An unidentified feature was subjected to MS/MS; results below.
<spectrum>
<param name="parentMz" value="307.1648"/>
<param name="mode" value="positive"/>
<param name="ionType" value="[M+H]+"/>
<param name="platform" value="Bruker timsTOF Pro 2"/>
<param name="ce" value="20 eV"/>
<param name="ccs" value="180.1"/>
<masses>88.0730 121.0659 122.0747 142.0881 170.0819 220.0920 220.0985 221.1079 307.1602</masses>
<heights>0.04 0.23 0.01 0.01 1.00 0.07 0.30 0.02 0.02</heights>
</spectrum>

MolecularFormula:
C16H22N2O4
Suggested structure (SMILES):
COc1cccc(CNC(=O)CCC(=O)N2CCOCC2)c1
